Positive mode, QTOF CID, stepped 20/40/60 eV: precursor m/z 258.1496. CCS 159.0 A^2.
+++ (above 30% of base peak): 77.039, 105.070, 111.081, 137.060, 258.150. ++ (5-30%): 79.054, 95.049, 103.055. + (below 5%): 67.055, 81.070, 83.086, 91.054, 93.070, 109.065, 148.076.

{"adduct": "[M+H]+", "formula": "C16H19NO2", "smiles": "Cc1oc(C)c(C(=O)NCCc2ccccc2)c1C"}
